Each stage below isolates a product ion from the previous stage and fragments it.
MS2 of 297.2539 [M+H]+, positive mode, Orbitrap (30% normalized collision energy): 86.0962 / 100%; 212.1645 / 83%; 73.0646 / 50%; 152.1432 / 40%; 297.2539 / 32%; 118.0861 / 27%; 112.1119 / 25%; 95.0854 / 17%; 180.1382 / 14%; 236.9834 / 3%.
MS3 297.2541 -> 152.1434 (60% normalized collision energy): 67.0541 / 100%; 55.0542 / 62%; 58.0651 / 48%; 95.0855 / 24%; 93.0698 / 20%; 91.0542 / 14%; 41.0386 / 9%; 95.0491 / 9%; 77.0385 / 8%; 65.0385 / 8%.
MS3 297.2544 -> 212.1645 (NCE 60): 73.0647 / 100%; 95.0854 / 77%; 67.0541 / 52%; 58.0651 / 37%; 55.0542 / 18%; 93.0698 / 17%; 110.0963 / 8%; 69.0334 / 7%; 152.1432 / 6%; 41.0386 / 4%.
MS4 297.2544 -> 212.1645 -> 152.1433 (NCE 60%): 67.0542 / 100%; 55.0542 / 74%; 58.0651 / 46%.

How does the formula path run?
C17H33N2O2+ -(C7H15NO2)-> C10H18N+
C17H33N2O2+ -(C5H11N)-> C12H22NO2+ -(C2H4O2)-> C10H18N+
{"formula": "C17H32N2O2", "smiles": "COC(C)(C)C(=O)NCC1(N2CCCCC2)CCCCC1"}
